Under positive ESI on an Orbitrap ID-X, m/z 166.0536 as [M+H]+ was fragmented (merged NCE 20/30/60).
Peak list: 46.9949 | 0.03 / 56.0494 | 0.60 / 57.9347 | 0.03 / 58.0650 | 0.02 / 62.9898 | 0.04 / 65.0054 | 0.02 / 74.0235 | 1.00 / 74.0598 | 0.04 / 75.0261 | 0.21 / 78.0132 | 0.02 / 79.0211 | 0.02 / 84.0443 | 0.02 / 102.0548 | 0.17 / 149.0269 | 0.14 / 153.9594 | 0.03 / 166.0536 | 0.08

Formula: C5H11NO3S
Fragments: 75.0261 C3H7S+, 74.0235 C2H4NO2+, 56.0494 C3H6N+
Rdbe: 1
Np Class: Amino acids and Peptides / Small peptides / Aminoacids
Groups: carboxylic acid, primary amine
Smiles: C[S+]([O-])CCC(N)C(=O)O
Main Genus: Bombyx
